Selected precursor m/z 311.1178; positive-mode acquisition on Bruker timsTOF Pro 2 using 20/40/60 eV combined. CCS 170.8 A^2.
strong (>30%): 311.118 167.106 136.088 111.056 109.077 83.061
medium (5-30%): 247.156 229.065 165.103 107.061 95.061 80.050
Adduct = [M+H]+
Neutral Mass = 310.1100
Candidate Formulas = C13H18N4O3S (+1.8 ppm), C16H14F4N2 (+3.9 ppm), C11H20F5O2P (-5.1 ppm); 46 CHNOPSFCl formulas within 10 ppm
Formula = C13H18N4O3S
Smiles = Cn1cc(C2CN(S(=O)(=O)CC3(C#N)CC3)CCO2)cn1
